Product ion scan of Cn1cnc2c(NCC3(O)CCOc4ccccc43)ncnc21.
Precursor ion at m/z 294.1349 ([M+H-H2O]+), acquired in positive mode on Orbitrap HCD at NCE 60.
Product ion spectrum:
91.0539: 10, 108.0553: 7, 115.0540: 33, 117.0696: 80, 123.0664: 5, 133.0508: 11, 145.0646: 58, 150.0773: 100, 151.0611: 3, 155.0603: 7, 162.0770: 3
